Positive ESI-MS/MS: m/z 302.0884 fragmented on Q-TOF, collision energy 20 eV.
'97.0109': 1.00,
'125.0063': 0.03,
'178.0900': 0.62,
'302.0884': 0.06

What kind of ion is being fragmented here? [M+H]+
What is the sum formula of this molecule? C13H19NO3S2
What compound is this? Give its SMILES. CCCN(C(=O)Cc1cccs1)C1CCS(=O)(=O)C1
